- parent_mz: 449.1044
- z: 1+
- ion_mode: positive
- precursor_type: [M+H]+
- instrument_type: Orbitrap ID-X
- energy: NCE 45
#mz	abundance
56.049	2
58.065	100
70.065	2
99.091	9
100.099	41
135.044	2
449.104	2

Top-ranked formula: C20H21ClN4O4S. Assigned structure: c1c(S(=O)(=O)N2CCN(C)CC2)ccc(Cl)c1-c1nnc(-c2ccc(OC)cc2)o1. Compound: 1-{4-CHLORO-3-[5-(4-METHOXYPHENYL)-1,3,4-OXADIAZOL-2-YL]BENZENESULFONYL}-4-METHYLPIPERAZINE.
